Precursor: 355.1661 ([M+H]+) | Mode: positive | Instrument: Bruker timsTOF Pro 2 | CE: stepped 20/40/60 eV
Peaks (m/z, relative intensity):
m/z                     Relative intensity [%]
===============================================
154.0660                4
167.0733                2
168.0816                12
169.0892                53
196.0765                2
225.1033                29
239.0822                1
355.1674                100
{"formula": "C20H22N2O4", "smiles": "C1(CNC(=O)c2cc(C3CC3)nc3ccccc23)(C(=O)O)CCOCC1"}
